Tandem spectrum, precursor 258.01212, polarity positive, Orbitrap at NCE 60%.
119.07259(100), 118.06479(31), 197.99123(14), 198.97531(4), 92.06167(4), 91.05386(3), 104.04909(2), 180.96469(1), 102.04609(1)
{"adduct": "[M+H]+", "neutral_mass": "257.0051", "formula": "C10H12BrNO2", "precursor_ion": "C10H13BrNO2+", "fragments": "198.97531 C8H8BrO+, 197.99123 C8H9BrN+, 119.07259 C8H9N+, 118.06479 C8H8N+, 92.06167 C7H8+", "groups": "ester, methoxy, primary amine, benzene ring, aryl bromide", "smiles": "COC(=O)C(N)Cc1ccc(Br)cc1"}
